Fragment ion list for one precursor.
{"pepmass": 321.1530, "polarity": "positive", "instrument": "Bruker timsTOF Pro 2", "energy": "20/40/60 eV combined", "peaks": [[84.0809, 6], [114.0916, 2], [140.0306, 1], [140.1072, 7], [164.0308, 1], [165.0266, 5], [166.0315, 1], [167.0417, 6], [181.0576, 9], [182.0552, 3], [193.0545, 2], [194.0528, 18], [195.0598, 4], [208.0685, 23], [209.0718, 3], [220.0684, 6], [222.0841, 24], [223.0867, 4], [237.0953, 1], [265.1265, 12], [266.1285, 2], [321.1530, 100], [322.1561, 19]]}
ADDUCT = [M+H]+
FORMULA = C16H18F2N4O
NAME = 1-[4-(6,7-difluoroquinazolin-4-yl)-1,4-diazepan-1-yl]propan-1-one
SMILES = CCC(=O)N1CCCN(c2ncnc3cc(F)c(F)cc23)CC1
